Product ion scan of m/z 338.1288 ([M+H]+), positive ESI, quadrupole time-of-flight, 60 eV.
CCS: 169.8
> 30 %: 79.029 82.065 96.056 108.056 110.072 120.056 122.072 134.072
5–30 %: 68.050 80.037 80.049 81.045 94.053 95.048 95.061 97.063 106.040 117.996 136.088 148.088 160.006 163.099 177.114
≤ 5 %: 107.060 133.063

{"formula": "C14H19N5O3S", "smiles": "Cc1noc(C)c1S(=O)(=O)N1CCCN(c2ncccn2)CC1"}
